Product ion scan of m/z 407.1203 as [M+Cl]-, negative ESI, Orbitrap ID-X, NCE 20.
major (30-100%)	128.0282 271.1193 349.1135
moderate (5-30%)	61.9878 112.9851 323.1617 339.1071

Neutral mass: 372.1508. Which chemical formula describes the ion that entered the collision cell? C20H24ClN2O3S-. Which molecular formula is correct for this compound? C20H24N2O3S. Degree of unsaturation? 10. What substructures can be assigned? sulfone, urea, benzene ring. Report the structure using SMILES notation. CC(CCc1ccccc1)NC(=O)N1CCS(=O)(=O)c2ccccc2C1.
